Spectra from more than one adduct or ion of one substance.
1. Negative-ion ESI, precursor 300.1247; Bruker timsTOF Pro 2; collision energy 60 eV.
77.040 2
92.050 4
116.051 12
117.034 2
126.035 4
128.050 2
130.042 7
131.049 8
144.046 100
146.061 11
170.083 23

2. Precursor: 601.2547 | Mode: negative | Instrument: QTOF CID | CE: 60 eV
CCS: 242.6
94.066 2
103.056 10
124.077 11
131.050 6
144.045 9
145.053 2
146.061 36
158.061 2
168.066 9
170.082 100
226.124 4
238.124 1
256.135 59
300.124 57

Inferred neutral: 301.1320 from 300.1247 as [M-H]-; 301.1310 from 601.2547 as [2M-H]-
What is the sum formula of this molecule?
C17H19NO4
Annotate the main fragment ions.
from the [M-H]- precursor, 170.083 C8H12NO3-; 146.061 C9H8NO-; 144.046 C9H6NO-; 131.049 C9H7O-; 116.051 C8H6N-
Structure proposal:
C(=O)(C1Cc2ccccc21)N1CC2COCCC2(C(=O)O)C1
